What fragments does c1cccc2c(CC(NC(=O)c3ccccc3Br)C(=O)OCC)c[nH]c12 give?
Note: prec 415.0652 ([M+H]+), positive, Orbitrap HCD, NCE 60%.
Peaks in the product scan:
94.0409=73; 130.0647=89 = C9H8N+; 146.0596=21; 170.0597=49 = C11H8NO+
172.9594=29; 182.9436=1000 = C7H4BrO+
